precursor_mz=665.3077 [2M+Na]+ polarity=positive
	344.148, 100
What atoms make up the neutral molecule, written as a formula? C18H19N5O. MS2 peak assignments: 344.148 C18H19N5NaO+. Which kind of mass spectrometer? Bruker timsTOF Pro 2. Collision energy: 40 eV. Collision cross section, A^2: 276.8.
